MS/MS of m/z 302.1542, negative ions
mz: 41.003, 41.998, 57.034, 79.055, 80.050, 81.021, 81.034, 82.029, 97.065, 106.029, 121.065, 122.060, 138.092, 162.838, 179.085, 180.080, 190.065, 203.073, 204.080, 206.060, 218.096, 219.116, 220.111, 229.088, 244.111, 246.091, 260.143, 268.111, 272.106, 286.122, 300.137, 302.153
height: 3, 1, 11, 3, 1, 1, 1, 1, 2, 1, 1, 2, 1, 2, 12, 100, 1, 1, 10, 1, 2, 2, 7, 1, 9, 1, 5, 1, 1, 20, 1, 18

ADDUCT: [M-H]-
CANDIDATE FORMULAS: C11H19F2N7O (-1.4 ppm), C13H22F5NO (-2.2 ppm), C21H21NO (-2.8 ppm), C10H23F2N3O5 (+3.0 ppm), C13H23ClFN5 (-3.7 ppm); 9 CHNOPSFCl formulas within 5 ppm
FORMULA: C21H21NO
FRAGMENTS: 286.122 C20H16NO-, 244.111 C18H14N-, 204.080 C15H10N-, 180.080 C13H10N-, 179.085 C14H11-
GROUPS: ketone; aniline nitrogen; benzene ring
SMILES: C1(=O)C=C(Nc2ccc3c(c2)Cc2ccccc2-3)CC(C)(C)C1
NAME: 3-(9H-fluoren-2-ylamino)-5,5-dimethylcyclohex-2-en-1-one
INSTRUMENT: Orbitrap ID-X
COLLISION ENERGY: 60% (normalized)
